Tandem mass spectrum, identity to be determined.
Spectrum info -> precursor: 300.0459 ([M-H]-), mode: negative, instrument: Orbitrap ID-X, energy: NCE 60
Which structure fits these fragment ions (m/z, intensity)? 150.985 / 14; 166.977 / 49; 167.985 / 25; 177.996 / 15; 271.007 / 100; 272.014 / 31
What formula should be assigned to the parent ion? C13H15ClNO3S-
Major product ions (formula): 272.014 C11H11ClNO3S-; 271.007 C11H10ClNO3S-; 177.996 C8H4NO2S-; 150.985 C7H3O2S-
Which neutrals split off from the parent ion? C2H4 (ethylene) to 272.014
What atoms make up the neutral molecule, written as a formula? C13H16ClNO3S
Groups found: phenol, benzene ring, morpholine, aryl chloride
Structure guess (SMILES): CCOc1cc(C(=S)N2CCOCC2)cc(Cl)c1O
